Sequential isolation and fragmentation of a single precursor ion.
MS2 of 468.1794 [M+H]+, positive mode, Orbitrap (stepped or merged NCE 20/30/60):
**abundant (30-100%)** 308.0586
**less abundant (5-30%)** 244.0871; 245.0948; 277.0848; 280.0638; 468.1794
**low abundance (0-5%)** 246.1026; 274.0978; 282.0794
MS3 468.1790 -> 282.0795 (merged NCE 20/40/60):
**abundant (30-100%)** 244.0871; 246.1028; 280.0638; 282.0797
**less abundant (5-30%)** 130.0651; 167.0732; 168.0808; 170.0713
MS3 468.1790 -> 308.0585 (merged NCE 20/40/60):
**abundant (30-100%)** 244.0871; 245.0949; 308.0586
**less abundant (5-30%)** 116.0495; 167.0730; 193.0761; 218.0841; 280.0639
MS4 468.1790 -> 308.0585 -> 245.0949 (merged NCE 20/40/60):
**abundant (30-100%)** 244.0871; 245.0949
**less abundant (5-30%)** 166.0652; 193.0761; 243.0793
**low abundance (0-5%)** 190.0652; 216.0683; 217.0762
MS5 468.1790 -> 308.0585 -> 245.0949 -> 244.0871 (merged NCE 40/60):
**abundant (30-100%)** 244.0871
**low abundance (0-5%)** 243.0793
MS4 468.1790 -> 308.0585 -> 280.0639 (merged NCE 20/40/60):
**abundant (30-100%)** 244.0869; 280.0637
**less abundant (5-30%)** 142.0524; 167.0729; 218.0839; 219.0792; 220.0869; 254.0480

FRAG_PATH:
C24H27ClN5O3+ -(C8H14N2O3)-> C16H13ClN3+
C24H27ClN5O3+ -(C7H16N2O2)-> C17H11ClN3O+ -(CClO)-> C16H11N3+ -(H)-> C16H10N3+
C24H27ClN5O3+ -(C7H16N2O2)-> C17H11ClN3O+ -(CO)-> C16H11ClN3+
Question: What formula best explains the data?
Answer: C24H26ClN5O3
Question: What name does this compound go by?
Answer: Citarinostat
Question: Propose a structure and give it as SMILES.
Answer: O=C(CCCCCCNC(=O)c1cnc(N(c2ccccc2)c2ccccc2Cl)nc1)NO
